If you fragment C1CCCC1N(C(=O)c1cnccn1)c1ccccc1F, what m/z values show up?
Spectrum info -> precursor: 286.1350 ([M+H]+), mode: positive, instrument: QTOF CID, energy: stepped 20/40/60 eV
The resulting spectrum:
79.030:80 107.025:26 200.063:98 218.073:100
Ion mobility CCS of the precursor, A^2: 160.0
